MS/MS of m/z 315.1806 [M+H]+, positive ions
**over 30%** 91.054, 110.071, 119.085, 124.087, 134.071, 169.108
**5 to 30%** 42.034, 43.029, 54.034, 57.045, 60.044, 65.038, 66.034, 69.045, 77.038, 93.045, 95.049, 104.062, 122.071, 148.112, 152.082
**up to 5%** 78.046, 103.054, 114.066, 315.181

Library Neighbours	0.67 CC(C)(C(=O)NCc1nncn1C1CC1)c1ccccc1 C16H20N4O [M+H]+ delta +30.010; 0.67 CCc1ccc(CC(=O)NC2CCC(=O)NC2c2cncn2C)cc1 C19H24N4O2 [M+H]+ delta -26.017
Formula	C17H22N4O2
Groups	amide; benzene ring
Smiles	c1(CC(=O)NC2COCC2c2n[nH]c(C)n2)ccc(C)c(C)c1
Instrument	Orbitrap ID-X, MSn scans merged into one pseudo-MS2
Collision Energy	merged NCE 20/30/40/60
